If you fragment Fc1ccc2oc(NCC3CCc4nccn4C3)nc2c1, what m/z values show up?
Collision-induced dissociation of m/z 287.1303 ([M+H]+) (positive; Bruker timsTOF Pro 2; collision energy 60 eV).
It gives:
```text
81.045 (49) C4H5N2+
82.052 (34) C4H6N2+
95.029 (26)
107.061 (74)
119.061 (80) C7H7N2+
121.077 (100) C7H9N2+
135.092 (71) C8H11N2+
165.046 (49) C8H6FN2O+
```
Ion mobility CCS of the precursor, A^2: 165.9
